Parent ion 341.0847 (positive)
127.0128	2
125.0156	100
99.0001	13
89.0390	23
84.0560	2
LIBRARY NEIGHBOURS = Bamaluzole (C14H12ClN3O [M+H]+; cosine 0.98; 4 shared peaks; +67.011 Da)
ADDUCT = [M+H]+
FORMULA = C14H17ClN4O2S
FRAGMENTS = 125.0156 C7H6Cl+; 89.0390 C7H5+
DIAGNOSTIC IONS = 125.0156 = chlorobenzyl
SMILES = Cc1cccc(Cl)c1S(=O)(=O)N1CCCC1c1nncn1C
NAME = 3-[1-(2-chloro-6-methylbenzenesulfonyl)pyrrolidin-2-yl]-4-methyl-4H-1,2,4-triazole
INSTRUMENT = Bruker timsTOF Pro 2
COLLISION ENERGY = 60 eV
CCS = 169.5
